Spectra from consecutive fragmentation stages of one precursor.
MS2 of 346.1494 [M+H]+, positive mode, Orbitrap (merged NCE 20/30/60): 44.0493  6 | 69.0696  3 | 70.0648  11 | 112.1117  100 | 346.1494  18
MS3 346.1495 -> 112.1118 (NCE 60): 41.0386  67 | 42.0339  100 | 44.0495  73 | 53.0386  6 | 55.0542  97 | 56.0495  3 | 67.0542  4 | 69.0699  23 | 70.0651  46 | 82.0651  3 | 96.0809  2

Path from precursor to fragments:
C17H21FN5S+ -(C10H7FN4S)-> C7H14N+
Molecular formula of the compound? C17H20FN5S
Chemical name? 6-(4-fluorophenyl)-3-[(4-methyl-1-piperidinyl)methyl]-7H-[1,2,4]triazolo[3,4-b][1,3,4]thiadiazine
Best-matching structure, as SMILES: CC1CCN(Cc2nnc3n2N=C(c2ccc(F)cc2)CS3)CC1
